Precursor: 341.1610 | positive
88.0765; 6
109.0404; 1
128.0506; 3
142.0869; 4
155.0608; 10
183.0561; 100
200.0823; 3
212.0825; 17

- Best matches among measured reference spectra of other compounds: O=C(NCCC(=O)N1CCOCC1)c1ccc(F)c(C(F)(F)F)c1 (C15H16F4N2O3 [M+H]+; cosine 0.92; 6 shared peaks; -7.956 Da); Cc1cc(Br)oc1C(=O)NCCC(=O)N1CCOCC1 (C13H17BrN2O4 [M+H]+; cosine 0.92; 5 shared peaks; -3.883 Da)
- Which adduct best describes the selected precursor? [M+H]+
- Formulas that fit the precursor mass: C18H20N4O3 (+0.5 ppm), C15H24ClF3N2O (+2.3 ppm), C13H29ClN4S2 (+4.4 ppm); 50 CHNOPSFCl formulas within 10 ppm
- Based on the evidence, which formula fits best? C18H20N4O3
- Looking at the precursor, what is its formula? C18H21N4O3+
- Give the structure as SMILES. n1cc(C(=O)NCCC(=O)N2CCOCC2)cnc1-c1ccccc1
- Which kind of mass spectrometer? Bruker timsTOF Pro 2
- Collision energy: 40 eV
- Collision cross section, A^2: 191.2
